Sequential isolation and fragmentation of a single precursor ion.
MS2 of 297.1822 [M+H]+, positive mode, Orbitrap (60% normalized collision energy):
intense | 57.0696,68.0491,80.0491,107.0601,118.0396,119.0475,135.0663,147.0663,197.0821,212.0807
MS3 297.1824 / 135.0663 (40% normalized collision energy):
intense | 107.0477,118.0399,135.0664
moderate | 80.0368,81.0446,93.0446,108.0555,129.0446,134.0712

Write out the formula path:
C16H21N6+, minus C10H14N2 gives C6H7N4+
FORMULA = C16H20N6
SMILES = CC(C)Cn1ncc(Nc2ncnc3[nH]ccc23)c1C1CC1
